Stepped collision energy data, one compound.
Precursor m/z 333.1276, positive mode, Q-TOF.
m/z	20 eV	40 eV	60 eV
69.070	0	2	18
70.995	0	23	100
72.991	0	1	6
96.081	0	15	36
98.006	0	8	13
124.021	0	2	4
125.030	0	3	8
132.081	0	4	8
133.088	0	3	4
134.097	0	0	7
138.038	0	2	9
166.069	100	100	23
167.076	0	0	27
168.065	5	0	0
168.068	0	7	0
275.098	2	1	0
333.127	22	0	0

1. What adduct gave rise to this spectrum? [M+H]+
2. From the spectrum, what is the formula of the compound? C17H20N2O3S
3. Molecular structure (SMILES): NC(=O)COc1ccc(OCc2csc(C3CCCC3)n2)cc1
